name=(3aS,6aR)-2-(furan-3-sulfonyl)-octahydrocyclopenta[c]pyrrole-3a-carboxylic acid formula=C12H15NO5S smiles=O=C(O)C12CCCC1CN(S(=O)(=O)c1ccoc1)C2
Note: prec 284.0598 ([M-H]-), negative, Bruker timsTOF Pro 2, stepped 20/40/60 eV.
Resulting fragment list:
BIG PEAKS (> 30 %) | 240.0705 284.0596
MID-SIZE PEAKS (5–30 %) | 130.9805 145.9913 172.0435
SMALL PEAKS (≤ 5 %) | 67.0181 108.0813
Collision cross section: 169.4
